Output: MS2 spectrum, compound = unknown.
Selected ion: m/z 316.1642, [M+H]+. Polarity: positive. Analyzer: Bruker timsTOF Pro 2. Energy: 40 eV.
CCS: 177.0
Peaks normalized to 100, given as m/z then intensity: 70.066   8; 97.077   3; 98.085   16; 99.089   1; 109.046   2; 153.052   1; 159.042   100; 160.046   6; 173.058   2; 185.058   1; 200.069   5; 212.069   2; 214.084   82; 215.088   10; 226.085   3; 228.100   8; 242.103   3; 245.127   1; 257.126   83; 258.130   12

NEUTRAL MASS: 315.1558
PRECURSOR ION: C15H21F3N3O+
FRAGMENTS: 257.126 C13H16F3N2+; 214.084 C11H11F3N+; 159.042 C8H6F3+; 98.085 C5H10N2+; 70.066 C4H8N+
FORMULA: C15H20F3N3O
RDBE: 6
GROUPS: amide, tertiary amine, benzene ring, piperazine, trifluoromethyl
SMILES: NC(=O)CCN1CCN(Cc2cccc(C(F)(F)F)c2)CC1
NAME: 3-(4-{[3-(trifluoromethyl)phenyl]methyl}piperazin-1-yl)propanamide
